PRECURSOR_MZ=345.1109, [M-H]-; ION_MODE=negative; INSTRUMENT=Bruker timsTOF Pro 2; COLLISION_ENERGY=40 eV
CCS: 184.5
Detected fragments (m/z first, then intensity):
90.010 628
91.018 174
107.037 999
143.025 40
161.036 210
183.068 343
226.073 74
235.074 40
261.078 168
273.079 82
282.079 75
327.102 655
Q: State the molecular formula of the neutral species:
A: C18H14N6O2
Q: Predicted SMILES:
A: N#Cc1cnn(-c2cccc(C(=O)Nc3ccccc3C(N)=O)c2)c1N
